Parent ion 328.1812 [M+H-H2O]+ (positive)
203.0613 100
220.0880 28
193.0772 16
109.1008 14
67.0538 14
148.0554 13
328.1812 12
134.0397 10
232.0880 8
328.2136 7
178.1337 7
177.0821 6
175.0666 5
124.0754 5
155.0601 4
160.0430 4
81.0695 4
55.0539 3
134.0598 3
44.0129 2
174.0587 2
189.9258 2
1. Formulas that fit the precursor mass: C14H25ClFN7 (+0.3 ppm), C19H24FN3O2 (-2.2 ppm), C11H26ClF2N7O (-3.1 ppm), C12H29FN3O5P (+4.6 ppm), C14H27F4N3S (-4.9 ppm); 20 CHNOPSFCl formulas within 5 ppm
2. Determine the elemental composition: C19H24FN3O2
3. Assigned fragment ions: 220.0880 C11H11FN3O+; 203.0613 C11H8FN2O+; 109.1008 C8H13+
4. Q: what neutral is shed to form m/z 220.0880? C8H12
5. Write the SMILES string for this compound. c1nn(C)cc1-c1ccc(F)c(C(=O)NCC2(C)CCCCC2O)c1
6. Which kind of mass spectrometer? Orbitrap ID-X
7. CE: NCE 20/30/60 merged
